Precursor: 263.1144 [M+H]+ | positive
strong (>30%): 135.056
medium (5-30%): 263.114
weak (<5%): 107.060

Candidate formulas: C7H17F3N4OS (-1.5 ppm), C12H14N4O3 (+2.0 ppm), C12H22O2S2 (+3.8 ppm); 16 CHNOPSFCl formulas within 10 ppm
Based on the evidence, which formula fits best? C12H14N4O3
Label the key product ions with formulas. 135.056 C7H7N2O+
Functional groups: amide; imide; pyrimidine
Structure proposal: CCc1ncncc1C(=O)NC1CCC(=O)NC1=O
What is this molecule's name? N-(2,6-dioxopiperidin-3-yl)-4-ethylpyrimidine-5-carboxamide
Which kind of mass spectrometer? Bruker timsTOF Pro 2
Collision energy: 20 eV
Collision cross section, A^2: 164.9
